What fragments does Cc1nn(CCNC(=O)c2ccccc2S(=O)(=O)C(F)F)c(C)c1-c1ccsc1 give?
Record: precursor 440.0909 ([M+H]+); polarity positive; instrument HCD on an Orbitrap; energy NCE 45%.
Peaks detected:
[m_z 117.058 | i 5 | annotation C8H7N+ / m_z 147.068 | i 26 | annotation C9H9NO+ / m_z 150.001 | i 12 | annotation C7H4NOS+ / m_z 150.055 | i 3 / m_z 151.993 | i 9 / m_z 168.012 | i 3 | annotation C7H6NO2S+ / m_z 168.996 | i 6 | annotation C7H5O3S+ / m_z 170.991 | i 7 | annotation C7H4FO2S+ / m_z 178.056 | i 7 | annotation C9H10N2S+ / m_z 179.064 | i 24 | annotation C9H11N2S+ / m_z 194.027 | i 34 | annotation C9H8NO2S+ / m_z 198.002 | i 10 | annotation C8H5FNO2S+ / m_z 204.072 | i 4 | annotation C11H12N2S+ / m_z 205.080 | i 5 | annotation C11H13N2S+ / m_z 212.038 | i 5 | annotation C9H10NO3S+ / m_z 218.009 | i 9 | annotation C8H6F2NO2S+ / m_z 262.035 | i 100 | annotation C10H10F2NO3S+]
